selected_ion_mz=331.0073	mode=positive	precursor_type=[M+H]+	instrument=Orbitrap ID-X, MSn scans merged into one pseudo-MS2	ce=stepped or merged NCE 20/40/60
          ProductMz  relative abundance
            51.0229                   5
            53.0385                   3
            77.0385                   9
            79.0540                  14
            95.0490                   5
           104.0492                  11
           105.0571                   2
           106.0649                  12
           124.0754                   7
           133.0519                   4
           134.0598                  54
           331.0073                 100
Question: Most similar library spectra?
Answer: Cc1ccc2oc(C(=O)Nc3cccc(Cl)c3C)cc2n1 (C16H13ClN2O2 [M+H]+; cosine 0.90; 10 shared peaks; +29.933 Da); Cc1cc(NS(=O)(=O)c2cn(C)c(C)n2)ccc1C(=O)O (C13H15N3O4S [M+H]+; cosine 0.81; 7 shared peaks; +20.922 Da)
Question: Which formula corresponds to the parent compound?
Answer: C15H11BrN2O2
Question: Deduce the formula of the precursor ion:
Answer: C15H12BrN2O2+
Question: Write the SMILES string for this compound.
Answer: Cc1ccc2oc(C(=O)Nc3cccc(Br)c3)cc2n1
